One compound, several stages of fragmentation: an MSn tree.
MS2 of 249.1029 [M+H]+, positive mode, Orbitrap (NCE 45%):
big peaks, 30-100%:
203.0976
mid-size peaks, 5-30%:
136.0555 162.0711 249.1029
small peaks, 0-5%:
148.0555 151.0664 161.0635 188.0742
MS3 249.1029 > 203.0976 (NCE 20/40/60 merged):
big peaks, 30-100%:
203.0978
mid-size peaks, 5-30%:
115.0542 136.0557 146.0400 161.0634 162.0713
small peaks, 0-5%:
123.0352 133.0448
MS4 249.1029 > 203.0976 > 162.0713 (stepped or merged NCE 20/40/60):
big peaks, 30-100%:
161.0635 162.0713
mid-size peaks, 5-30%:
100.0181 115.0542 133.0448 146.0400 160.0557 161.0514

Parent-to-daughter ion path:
C13H14FN2O2+ -(CH2O2)-> C12H12FN2+ -(C2H3N)-> C10H9FN+
Q: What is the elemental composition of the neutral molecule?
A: C13H13FN2O2
Q: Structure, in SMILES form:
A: Cc1nn(-c2ccc(F)cc2)c(C)c1CC(=O)O
